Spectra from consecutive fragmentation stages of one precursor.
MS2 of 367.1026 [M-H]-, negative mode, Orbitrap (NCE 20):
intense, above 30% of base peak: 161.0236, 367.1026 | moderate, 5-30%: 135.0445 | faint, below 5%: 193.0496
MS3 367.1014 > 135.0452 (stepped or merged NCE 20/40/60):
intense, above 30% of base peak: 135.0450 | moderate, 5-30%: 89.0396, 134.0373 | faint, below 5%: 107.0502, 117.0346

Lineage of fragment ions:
C17H19O9- -(C9H12O7)-> C8H7O2-
Question: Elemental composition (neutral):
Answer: C17H20O9
Question: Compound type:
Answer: Organic oxygen compounds > Organooxygen compounds > Alcohols and polyols
Question: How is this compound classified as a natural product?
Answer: Shikimates and Phenylpropanoids; Phenylpropanoids (C6-C3)
Question: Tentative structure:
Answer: COC(=O)C1(O)CC(O)C(O)C(OC(=O)C=Cc2ccc(O)c(O)c2)C1
Question: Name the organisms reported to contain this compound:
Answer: Sinoadina racemosa, Chimarrhis turbinata, among others
